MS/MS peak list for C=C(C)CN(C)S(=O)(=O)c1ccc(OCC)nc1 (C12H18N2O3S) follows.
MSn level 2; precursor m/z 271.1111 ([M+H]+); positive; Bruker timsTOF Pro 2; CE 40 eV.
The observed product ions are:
{"mzs": [95.037, 84.081, 187.017, 112.040, 78.034, 160.006, 111.031], "intensities": [100, 51, 25, 21, 18, 15, 9]}
Collision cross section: 161.8
